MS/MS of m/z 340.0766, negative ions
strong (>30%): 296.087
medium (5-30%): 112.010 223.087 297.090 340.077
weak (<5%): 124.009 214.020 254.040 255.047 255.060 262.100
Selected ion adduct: [M-H]-. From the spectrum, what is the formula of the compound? C17H15N3O3S. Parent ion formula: C17H14N3O3S-. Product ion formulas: 296.087 C16H14N3OS-; 254.040 C13H8N3OS-; 112.010 C4H4N2S-. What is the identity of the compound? 2-({[1-(prop-2-en-1-yl)-1H-indol-3-yl]formamido}methyl)-1,3-thiazole-4-carboxylic acid. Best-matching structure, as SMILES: C=CCn1cc(C(=O)NCc2nc(C(=O)O)cs2)c2ccccc21. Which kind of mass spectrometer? Bruker timsTOF Pro 2. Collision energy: 20 eV. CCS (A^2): 180.3.
